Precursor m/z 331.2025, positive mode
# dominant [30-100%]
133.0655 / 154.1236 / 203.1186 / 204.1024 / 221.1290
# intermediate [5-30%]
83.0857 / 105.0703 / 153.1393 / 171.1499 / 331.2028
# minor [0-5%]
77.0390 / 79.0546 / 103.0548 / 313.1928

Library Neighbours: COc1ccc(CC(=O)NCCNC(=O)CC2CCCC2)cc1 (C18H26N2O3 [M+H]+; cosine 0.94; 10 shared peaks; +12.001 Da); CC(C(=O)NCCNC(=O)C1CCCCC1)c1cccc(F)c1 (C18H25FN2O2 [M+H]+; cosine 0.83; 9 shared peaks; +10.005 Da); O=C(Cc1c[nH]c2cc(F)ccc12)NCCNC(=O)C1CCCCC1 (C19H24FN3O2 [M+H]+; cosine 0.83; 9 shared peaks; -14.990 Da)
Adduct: [M+H]+
Formula: C19H26N2O3
Diagnostic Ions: 77.0390 = phenyl
Smiles: C1COc2ccc(CC(=O)NCCNC(=O)CC3CCCC3)cc21
Instrument: Bruker timsTOF Pro 2
Collision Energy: stepped 20/40/60 eV
Ccs: 191.3
